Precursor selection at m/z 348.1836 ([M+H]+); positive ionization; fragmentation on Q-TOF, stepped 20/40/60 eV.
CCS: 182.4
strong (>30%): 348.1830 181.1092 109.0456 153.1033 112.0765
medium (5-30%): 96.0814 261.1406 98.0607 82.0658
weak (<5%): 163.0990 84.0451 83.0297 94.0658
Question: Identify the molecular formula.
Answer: C17H22FN5O2
Question: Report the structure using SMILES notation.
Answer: CN(Cc1ccc(F)cc1)C(=O)CN1CCC(O)(Cn2ccnn2)C1
